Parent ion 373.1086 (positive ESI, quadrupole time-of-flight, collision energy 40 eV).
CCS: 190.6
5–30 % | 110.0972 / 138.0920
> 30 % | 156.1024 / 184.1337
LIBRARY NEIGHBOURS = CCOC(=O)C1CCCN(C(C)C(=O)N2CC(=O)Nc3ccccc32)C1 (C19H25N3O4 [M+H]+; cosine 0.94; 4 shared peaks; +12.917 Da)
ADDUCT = [M+H]+
FORMULA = C17H22Cl2N2O3
FRAGMENTS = 184.1337 C10H18NO2+; 156.1024 C8H14NO2+; 138.0920 C8H12NO+; 110.0972 C7H12N+
GROUPS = ester; amide; tertiary amine; benzene ring; piperidine; aryl chloride
SMILES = CCOC(=O)C1CCCN(C(C)C(=O)Nc2cc(Cl)ccc2Cl)C1
